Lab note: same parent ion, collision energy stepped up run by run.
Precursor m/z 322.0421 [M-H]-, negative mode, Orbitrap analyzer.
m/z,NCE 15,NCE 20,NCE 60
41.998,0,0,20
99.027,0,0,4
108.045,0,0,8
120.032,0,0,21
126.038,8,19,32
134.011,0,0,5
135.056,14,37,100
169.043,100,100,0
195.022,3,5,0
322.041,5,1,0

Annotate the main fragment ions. 41.998 CNO-
So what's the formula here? C14H14ClN3O2S
Compound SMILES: Cc1sc(NC(=O)Nc2ccc(Cl)cc2)c(C(N)=O)c1C
